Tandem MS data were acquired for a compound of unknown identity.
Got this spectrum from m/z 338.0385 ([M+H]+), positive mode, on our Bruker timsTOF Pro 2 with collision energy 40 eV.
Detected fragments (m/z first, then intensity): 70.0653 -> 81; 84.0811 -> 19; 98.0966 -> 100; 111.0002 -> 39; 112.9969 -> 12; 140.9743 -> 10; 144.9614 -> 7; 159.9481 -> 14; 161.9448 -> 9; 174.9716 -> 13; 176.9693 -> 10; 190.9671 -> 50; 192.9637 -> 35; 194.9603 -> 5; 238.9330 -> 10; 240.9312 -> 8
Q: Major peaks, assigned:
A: 111.0002 C6H4Cl+; 98.0966 C6H12N+; 70.0653 C4H8N+
Q: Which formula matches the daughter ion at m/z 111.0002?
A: C6H4Cl+
Q: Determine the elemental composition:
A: C13H17Cl2NO3S
Q: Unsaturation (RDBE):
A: 5
Q: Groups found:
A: methoxy; sulfonamide; benzene ring; aryl chloride
Q: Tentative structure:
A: COc1c(S(=O)(=O)N2CCCCCC2)ccc(Cl)c1Cl
